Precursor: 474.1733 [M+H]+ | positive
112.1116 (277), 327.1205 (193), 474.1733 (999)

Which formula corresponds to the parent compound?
C28H27NO4S
Main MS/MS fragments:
112.1116 C7H14N+
Structure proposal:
C(CN1CCCCC1)Oc1ccc(C(=O)c2c(-c3ccc(O)cc3)sc3cc(O)ccc23)cc1
What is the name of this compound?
raloxifene
Which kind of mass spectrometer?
Orbitrap ID-X
CE:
NCE 20
